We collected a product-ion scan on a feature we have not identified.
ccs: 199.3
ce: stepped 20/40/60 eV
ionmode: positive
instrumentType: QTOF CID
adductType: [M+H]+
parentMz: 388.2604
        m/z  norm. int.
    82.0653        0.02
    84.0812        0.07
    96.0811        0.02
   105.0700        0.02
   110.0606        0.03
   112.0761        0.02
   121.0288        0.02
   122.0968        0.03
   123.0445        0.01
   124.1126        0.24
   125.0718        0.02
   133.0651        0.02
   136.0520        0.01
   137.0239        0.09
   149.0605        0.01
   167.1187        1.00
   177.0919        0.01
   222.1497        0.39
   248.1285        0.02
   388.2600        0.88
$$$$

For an [M+H]+ ion, the uncharged species has mass 388.2604 - 1.0073 = 387.2531 Da.
31 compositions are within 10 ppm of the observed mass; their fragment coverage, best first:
C22H33N3O3 +2.4 ppm, 100%
C15H33N9OS +0.6 ppm, 97%
C16H34N7O2P +5.1 ppm, 96%
C15H30FN9O2 +6.4 ppm, 96%
C22H33N3O3 explains the most fragment signal, so it is taken as the formula (+2.4 ppm, 8 rings plus double bonds).
Top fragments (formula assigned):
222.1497 C13H20NO2+, loss of C9H14N2O
167.1187 C9H15N2O+, loss of C13H19NO2
124.1126 C8H14N+, loss of C14H20N2O3
122.0968 C8H12N+, loss of C14H22N2O3
84.0812 C5H10N+, loss of C17H24N2O3; tetrahydropyridinium (piperidine type)
Fragment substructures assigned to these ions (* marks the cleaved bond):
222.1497 *N1CCC(Oc2ccccc2OCC)CC1
167.1187 *C(=O)NC1CCN(C2CC2)CC1
124.1126 *C1CCN(C2CC2)CC1
122.0968 *C1CCN(C2CC2)CC1
Identified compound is N-(1-cyclopropylpiperidin-4-yl)-4-(2-ethoxyphenoxy)piperidine-1-carboxamide; C22H33N3O3; C1CN(C(=O)NC2CCN(C3CC3)CC2)CCC1Oc1ccccc1OCC
